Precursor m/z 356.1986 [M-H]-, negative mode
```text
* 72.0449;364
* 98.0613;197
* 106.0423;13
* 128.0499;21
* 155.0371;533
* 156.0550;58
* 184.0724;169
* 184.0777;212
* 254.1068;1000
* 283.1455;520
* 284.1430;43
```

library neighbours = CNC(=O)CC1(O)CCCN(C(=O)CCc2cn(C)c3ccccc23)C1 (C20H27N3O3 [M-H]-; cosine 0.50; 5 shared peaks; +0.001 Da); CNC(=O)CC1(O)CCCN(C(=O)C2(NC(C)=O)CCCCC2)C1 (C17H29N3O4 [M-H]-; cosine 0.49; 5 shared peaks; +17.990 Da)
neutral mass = 357.2052
formula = C20H27N3O3
smiles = CCn1cc(CC(=O)N2CCCC(O)(CC(=O)NC)C2)c2ccccc21
instrument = Bruker timsTOF Pro 2
collision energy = 40 eV
ccs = 185.3
